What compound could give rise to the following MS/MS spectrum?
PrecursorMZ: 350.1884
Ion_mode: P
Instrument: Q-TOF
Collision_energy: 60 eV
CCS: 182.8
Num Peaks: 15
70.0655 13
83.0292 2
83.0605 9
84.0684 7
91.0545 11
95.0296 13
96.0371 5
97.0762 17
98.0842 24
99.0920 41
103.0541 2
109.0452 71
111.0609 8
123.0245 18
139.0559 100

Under [M+H]+, neutral M equals 350.1884 - 1.0073 = 349.1811 Da.
39 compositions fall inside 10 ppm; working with C18H24FN3O3 (+2.7 ppm; RDBE 8).
Product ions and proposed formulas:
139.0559 C8H8FO+, loss of C10H17N3O2
123.0245 C7H4FO+, loss of C11H21N3O2
109.0452 C7H6F+, loss of C11H19N3O3; fluorobenzyl
99.0920 C5H11N2+, loss of C13H14FNO3
98.0842 C5H10N2+, loss of C13H15FNO3
97.0762 C5H9N2+, loss of C13H16FNO3
70.0655 C4H8N+, loss of C14H17FN2O3
So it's C=CCNC(=O)CN1CCN(C(C(=O)OC)c2ccc(F)cc2)CC1, which fits C18H24FN3O3.
WARNING: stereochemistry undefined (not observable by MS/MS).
